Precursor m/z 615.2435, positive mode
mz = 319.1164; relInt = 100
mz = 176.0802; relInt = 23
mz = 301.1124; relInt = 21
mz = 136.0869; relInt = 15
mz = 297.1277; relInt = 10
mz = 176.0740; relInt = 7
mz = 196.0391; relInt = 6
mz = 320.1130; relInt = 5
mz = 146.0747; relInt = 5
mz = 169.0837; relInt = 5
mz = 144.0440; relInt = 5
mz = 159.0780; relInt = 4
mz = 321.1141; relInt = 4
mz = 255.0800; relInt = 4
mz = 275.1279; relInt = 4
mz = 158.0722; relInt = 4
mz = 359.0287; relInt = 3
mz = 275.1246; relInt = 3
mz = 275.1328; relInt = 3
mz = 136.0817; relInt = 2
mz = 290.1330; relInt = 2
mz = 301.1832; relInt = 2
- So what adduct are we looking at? [2M+Na]+
- Neutral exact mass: 296.1273
- Predicted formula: C16H16N4O2
- Degrees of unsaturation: 11
- Groups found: ester, benzene ring, indole
- Resolved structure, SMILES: C1(n2c(C)nnc2COC(=O)c2cccc3cc[nH]c23)CC1
- Instrument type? Bruker timsTOF Pro 2
- Which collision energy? 60 eV
- CCS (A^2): 239.1
